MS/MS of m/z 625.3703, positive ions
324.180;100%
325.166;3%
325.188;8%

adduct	[2M+Na]+
formula	C16H23N5O
fragments	324.180 C16H23N5NaO+
instrument	Bruker timsTOF Pro 2
collision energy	20 eV
ccs	257.2
